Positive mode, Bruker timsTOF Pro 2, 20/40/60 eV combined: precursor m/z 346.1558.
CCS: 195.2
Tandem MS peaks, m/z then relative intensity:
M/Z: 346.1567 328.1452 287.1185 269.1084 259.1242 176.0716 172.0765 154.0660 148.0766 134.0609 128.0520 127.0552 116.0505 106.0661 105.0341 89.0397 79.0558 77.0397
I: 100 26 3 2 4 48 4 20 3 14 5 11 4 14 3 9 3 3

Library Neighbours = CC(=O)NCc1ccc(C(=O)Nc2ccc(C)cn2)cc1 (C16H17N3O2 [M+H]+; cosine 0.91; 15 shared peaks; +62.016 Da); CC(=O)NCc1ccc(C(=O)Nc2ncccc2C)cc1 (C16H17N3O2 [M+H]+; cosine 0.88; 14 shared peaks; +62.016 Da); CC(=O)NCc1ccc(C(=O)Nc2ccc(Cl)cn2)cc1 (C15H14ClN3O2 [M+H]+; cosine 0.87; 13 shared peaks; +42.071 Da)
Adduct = [M+H]+
Candidate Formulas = C18H20FN3O3 (-1.0 ppm), C21H19N3O2 (+2.3 ppm), C13H23F4N3OS (-3.7 ppm); 59 CHNOPSFCl formulas within 10 ppm
Formula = C21H19N3O2
Groups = amide, benzene ring, pyridine
Smiles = CC(=O)NCc1ccc(C(=O)Nc2ccc(-c3ccccc3)cn2)cc1
Name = 4-(acetamidomethyl)-N-(5-phenylpyridin-2-yl)benzamide
